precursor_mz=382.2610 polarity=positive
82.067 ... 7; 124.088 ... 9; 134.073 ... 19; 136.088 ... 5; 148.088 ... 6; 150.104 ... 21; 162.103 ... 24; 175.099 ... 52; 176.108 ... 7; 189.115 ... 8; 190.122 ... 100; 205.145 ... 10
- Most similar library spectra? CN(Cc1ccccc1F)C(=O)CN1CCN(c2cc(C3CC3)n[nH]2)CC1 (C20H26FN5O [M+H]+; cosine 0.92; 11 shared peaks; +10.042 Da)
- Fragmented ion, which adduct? [M+H]+
- Neutral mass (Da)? 381.2529
- Possible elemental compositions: C22H31N5O (+2.3 ppm), C22H39NS2 (+3.5 ppm), C16H36FN5O2S (-9.6 ppm); 24 CHNOPSFCl formulas within 10 ppm
- Top-ranked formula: C22H31N5O
- Report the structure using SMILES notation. CC(C)N(Cc1ccccc1)C(=O)CN1CCN(c2cc(C3CC3)n[nH]2)CC1
- Which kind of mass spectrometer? Bruker timsTOF Pro 2
- Collision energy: 60 eV
- CCS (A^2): 203.9
